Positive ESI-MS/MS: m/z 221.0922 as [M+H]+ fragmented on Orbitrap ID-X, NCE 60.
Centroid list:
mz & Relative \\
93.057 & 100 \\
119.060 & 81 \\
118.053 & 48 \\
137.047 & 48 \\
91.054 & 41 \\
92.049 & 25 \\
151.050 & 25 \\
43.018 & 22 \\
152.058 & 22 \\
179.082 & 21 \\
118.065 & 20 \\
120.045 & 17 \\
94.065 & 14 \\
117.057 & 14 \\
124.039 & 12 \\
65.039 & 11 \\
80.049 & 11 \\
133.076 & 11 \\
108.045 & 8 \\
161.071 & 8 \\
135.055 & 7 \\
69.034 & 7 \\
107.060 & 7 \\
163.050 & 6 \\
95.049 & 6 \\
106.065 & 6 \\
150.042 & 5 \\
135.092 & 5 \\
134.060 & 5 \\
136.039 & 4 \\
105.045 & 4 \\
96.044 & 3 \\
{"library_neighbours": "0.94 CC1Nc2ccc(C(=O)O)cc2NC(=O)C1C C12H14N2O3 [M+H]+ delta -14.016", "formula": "C11H12N2O3", "smiles": "CC1CC(=O)Nc2cc(C(=O)O)ccc2N1"}
